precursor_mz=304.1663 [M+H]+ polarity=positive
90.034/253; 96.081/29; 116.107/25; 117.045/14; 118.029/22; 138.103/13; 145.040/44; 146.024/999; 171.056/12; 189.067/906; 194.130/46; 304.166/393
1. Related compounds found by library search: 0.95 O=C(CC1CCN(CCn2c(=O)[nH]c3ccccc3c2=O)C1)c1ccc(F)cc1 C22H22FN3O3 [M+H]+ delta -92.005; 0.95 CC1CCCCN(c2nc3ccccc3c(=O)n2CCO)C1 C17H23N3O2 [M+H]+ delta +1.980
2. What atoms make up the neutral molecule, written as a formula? C16H21N3O3
3. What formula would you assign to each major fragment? 189.067 C10H9N2O2+, 145.040 C8H5N2O+
4. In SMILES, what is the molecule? c1cccc2nc(NCC3CCCCO3)n(CCO)c(=O)c12
5. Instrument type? Bruker timsTOF Pro 2
6. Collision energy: stepped 20/40/60 eV
7. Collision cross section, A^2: 175.1
